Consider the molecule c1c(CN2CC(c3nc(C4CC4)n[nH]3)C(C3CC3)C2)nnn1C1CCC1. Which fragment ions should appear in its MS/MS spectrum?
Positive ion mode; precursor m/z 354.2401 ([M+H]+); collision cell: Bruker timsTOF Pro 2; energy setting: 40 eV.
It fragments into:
[
80.0502, 6 "C5H6N+"
82.0659, 7 "C5H8N+"
108.0812, 15 "C7H10N+"
110.0718, 12 "C5H8N3+"
122.0969, 14 "C8H12N+"
189.1142, 12 "C10H13N4+"
190.1345, 22 "C11H16N3+"
217.1453, 10 "C12H17N4+"
219.1612, 8 "C12H19N4+"
231.1610, 100 "C13H19N4+"
245.1773, 7 "C14H21N4+"
]
